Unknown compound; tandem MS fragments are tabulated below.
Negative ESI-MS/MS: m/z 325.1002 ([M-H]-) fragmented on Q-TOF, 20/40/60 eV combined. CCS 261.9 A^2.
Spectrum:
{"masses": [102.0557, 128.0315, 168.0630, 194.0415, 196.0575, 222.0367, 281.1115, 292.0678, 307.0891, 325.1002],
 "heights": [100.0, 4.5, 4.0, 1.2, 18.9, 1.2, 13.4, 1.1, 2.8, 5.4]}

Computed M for [M-H]-: 325.1002 + 1.0073 = 326.1075
Only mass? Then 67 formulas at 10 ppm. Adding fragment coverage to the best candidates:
C15H16F2N2O4 -1.0 ppm, 100%
C10H22N4O4S2 -2.4 ppm, 100%
C10H14N8O5 -3.8 ppm, 100%
Fragment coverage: C15H16F2N2O4 equals C10H14N8O5. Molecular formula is C15H16F2N2O4 (-1.0 ppm, RDBE 8).
Explaining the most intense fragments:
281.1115 C14H15F2N2O2-, loss of carbon dioxide (CO2)
196.0575 C10H8F2NO-, loss of C5H7NO3
168.0630 C9H8F2N-, loss of C6H7NO4
128.0315 C6H4F2N-, loss of C9H11NO4
102.0557 C4H8NO2-, loss of C11H7F2NO2
Fragment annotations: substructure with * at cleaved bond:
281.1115 *C(C)N(C)C(=O)C1CCN(c2cc(F)cc(F)c2)C1=O
196.0575 *C1CCN(c2cc(F)cc(F)c2)C1=O
128.0315 *N(*)c1cc(F)cc(F)c1
102.0557 *N(C)C(C)C(=O)O
Spectrum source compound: CC(C(=O)O)N(C)C(=O)C1CCN(c2cc(F)cc(F)c2)C1=O, C15H16F2N2O4.
